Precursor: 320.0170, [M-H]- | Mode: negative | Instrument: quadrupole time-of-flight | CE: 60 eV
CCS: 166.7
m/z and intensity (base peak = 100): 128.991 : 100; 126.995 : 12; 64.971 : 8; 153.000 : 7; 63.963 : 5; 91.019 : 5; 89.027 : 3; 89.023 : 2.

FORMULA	C12H13ClFNO4S
GROUPS	carboxylic acid, sulfonamide, benzene ring, aryl fluoride, aryl chloride
SMILES	O=C(O)CN(CC1CC1)S(=O)(=O)c1cccc(Cl)c1F
